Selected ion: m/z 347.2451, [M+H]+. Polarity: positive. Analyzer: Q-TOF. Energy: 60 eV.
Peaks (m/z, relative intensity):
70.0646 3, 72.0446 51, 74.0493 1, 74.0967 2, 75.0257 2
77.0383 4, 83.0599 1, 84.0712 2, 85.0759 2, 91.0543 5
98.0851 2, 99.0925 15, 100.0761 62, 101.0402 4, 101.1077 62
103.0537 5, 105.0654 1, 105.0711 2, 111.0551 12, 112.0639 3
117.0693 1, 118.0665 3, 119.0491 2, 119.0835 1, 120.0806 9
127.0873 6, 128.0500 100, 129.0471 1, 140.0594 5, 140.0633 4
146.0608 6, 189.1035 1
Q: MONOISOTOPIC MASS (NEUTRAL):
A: 346.2369
Q: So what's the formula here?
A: C19H30N4O2
Q: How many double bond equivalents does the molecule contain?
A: 7
Q: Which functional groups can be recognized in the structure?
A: amide, tertiary amine, urea, benzene ring, piperazine
Q: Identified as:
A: 3-methyl-1-[1-(4-methylpiperazin-1-yl)-1-oxo-3-phenylpropan-2-yl]-3-(propan-2-yl)urea
Q: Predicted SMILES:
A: CC(C)N(C)C(=O)NC(Cc1ccccc1)C(=O)N1CCN(C)CC1
